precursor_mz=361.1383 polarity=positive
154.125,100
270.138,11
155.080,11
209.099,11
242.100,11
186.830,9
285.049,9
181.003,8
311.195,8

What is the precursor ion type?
[M+H]+
Which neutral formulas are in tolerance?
C16H22F2N2O3S (-2.5 ppm), C14H16N8O4 (+4.4 ppm), C10H21FN4O9 (+4.9 ppm), C17H25ClO6 (-8.2 ppm); 94 CHNOPSFCl formulas within 10 ppm
What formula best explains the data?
C16H22F2N2O3S
Notes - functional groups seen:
amide, sulfonamide, benzene ring, aryl fluoride
Compound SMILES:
Cc1cc(F)c(S(=O)(=O)NC2CCCC(C(=O)N(C)C)C2)cc1F
Instrument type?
Bruker timsTOF Pro 2
Which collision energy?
stepped 20/40/60 eV
CCS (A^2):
261.1
